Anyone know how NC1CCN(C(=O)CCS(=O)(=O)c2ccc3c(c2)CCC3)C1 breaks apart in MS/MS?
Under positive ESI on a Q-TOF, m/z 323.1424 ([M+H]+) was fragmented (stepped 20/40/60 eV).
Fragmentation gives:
m/z (Th);intensity
70.0652;24
87.0920;14
91.0553;3
115.0543;8
116.0626;20
124.0756;4
137.0431;3
141.1030;46
147.0268;2
165.0376;56
323.1424;100
Collision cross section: 180.2
